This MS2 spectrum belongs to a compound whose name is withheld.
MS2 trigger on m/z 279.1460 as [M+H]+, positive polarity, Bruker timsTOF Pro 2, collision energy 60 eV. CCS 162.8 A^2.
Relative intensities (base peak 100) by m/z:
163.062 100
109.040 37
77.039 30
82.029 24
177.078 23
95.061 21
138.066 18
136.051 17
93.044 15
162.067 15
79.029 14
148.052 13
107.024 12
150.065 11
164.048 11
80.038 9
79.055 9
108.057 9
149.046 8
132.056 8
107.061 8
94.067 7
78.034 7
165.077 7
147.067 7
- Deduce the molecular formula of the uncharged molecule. C13H18N4O3
- Structure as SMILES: Cc1noc2ncnc(N(C)CC3(O)CCOCC3)c12
